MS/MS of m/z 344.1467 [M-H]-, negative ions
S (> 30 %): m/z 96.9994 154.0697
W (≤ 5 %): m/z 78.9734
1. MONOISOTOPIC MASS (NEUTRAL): 345.1545
2. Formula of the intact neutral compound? C15H27N3O2S2
3. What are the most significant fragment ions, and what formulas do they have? 154.0697 C8H12NS-, 96.9994 C4H3NS-, 78.9734 HNO2S-
4. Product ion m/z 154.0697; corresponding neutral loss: C7H14N2O2S
5. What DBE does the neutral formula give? 4
6. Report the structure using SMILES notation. CC1CCCN(S(=O)(=O)NCCc2nc(C(C)(C)C)cs2)C1
7. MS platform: Bruker timsTOF Pro 2
8. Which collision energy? 60 eV
9. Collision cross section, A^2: 190.8
